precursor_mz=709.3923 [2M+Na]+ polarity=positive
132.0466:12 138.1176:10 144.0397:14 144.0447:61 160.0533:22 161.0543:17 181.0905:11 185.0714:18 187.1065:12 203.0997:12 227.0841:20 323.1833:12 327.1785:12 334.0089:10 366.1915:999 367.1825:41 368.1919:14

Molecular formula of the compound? C18H25N5O2. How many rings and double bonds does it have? 9. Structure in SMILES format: Cn1nnc2cc(C(=O)N(CCC3CCCCC3)CC(N)=O)ccc21. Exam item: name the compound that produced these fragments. 2-[N-(2-cyclohexylethyl)-1-(1-methyl-1H-1,2,3-benzotriazol-5-yl)formamido]acetamide. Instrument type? Bruker timsTOF Pro 2. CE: 60 eV. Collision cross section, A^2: 267.1.
